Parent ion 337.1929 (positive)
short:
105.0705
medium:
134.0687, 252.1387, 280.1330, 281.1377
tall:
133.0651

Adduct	[M+H]+
Formula	C21H24N2O2
Smiles	Cc1ccc(C(=O)NC(Cc2ccccc2)C(=O)NC2CC2)c(C)c1
Instrument	Bruker timsTOF Pro 2
Collision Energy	20 eV
Ccs	265.7
